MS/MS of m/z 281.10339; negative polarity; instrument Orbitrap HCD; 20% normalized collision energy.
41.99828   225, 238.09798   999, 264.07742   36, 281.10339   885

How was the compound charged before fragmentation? [M-H]-
What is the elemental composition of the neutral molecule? C15H14N4O2
Determine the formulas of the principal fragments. 264.07742 C15H10N3O2-, 238.09798 C14H12N3O-, 41.99828 CNO-
Compound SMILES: CC(=C1C(=O)Nc2ccc(NC(N)=O)cc21)c1ccc[nH]1
